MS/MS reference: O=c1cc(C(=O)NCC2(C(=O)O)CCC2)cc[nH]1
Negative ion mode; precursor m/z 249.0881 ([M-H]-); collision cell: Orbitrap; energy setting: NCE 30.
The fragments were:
strong (>30%): 137.0354
medium (5-30%): 41.9981 94.0295 249.0884
weak (<5%): 44.9977
